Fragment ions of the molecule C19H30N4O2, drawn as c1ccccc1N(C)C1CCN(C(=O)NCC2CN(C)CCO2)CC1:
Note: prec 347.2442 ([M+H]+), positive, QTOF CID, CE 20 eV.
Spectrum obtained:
Strong [> 30 %]: 157.0976 [C7H13N2O2+] 191.1546 [C12H19N2+]. Medium [5–30 %]: 84.0814 [C5H10N+] 347.2447 [C19H31N4O2+].
